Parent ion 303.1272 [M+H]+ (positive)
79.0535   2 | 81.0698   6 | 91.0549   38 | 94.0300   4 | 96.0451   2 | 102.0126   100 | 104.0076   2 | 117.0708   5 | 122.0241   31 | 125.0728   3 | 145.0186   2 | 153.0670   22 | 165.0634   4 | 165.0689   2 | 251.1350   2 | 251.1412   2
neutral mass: 302.1201
formula: C15H18N4OS
smiles: O=C(Nc1nncs1)NC(c1ccccc1)C1CCCC1
instrument: Bruker timsTOF Pro 2
collision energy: 40 eV
ccs: 174.1
